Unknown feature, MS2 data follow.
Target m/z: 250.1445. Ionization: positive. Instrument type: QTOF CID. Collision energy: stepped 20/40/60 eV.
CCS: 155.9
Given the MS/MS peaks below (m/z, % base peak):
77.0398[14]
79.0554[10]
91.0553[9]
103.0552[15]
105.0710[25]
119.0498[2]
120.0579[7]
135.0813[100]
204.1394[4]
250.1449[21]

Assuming [M+H]+, what neutral mass results? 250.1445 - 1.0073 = 249.1372 Da.
Filtering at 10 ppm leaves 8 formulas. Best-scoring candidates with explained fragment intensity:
C11H20FNO4 -1.7 ppm, 10%
C14H19NO3 +2.9 ppm, 100%
C12H16FN5 -7.0 ppm, 96%
C8H20N5O2P +7.1 ppm, 65%
C7H16FN7O2 +9.1 ppm, 95%
The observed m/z 120.0579 matches C8H8O+, which is contained in C14H19NO3 and absent from C12H16FN5.
On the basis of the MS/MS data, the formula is C14H19NO3 (+2.9 ppm; 6 rings and double bonds).
The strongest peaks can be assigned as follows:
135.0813 C9H11O+, loss of C5H9NO2
105.0710 C8H9+, loss of C6H11NO3
103.0552 C8H7+, loss of C6H13NO3
79.0554 C6H7+, loss of C8H13NO3
77.0398 C6H5+, loss of C8H15NO3; phenyl
Product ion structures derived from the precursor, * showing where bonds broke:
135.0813 *CCc1ccc(OC)cc1
105.0710 *CCc1ccc(*)cc1
103.0552 *CCc1ccc(*)cc1
79.0554 *c1ccc(*)cc1
Formula C14H19NO3 - structure COc1ccc(CCN2CCCC2C(=O)O)cc1.
FYI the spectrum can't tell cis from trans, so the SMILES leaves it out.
